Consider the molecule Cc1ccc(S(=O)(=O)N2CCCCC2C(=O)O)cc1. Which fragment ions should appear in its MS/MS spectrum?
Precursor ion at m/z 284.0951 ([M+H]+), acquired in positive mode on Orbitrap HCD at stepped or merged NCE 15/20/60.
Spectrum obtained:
peak 238.0895 I=999 (C12H16NO2S+)
peak 91.0539 I=571 (C7H7+)
peak 109.0644 I=240
peak 84.0805 I=137 (C5H10N+)
peak 155.0160 I=88 (C7H7O2S+)
peak 65.0383 I=59 (C5H5+)
